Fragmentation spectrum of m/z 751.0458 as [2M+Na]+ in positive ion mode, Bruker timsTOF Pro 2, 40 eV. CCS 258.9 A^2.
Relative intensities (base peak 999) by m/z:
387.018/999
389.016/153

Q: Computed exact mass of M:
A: 364.0285
Q: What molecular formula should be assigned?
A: C16H13ClN2O4S
Q: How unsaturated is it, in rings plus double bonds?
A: 11
